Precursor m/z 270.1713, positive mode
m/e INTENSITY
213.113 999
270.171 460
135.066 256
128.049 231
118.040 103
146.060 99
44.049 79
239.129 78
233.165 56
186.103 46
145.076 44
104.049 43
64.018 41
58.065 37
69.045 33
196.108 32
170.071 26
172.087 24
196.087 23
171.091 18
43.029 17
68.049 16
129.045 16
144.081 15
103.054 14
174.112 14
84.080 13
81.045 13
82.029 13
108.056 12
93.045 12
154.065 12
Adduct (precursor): [M+H]+. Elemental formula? C15H19N5. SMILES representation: CN1CCN(c2cc(-c3ccccc3)nc(N)n2)CC1. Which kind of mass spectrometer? Orbitrap ID-X, MSn scans merged into one pseudo-MS2. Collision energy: merged NCE 20/40/60.
